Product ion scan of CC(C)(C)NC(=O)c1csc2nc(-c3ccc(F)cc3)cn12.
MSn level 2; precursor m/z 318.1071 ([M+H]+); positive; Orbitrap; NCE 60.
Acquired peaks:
strong (>30%): 217.0233 [C11H6FN2S+] 219.0389 [C11H8FN2S+] 262.0447 [C12H9FN3OS+]
medium (5-30%): 58.9948 135.0477 190.0122 192.0277 245.0182 [C12H6FN2OS+]
